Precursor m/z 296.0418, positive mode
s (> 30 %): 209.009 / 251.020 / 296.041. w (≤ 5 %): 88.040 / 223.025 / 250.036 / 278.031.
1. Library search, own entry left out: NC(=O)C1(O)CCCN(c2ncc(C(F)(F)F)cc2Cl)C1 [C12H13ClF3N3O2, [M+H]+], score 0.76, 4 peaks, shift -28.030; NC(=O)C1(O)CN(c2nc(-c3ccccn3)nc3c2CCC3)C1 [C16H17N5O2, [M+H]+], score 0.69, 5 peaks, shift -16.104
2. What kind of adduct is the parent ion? [M+H]+
3. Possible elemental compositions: C9H10FNO9 (+1.9 ppm), C10H9ClF3N3O2 (+3.3 ppm), C6H16ClFN3O3PS (+7.7 ppm); 50 CHNOPSFCl formulas within 10 ppm
4. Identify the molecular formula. C10H9ClF3N3O2
5. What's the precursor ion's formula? C10H10ClF3N3O2+
6. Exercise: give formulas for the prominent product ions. 251.020 C9H7ClF3N2O+, 223.025 C8H7ClF3N2+, 209.009 C7H5ClF3N2+
7. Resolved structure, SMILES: NC(=O)C1(O)CN(c2ncc(C(F)(F)F)cc2Cl)C1
8. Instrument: Bruker timsTOF Pro 2
9. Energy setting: 20 eV
10. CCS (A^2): 157.8
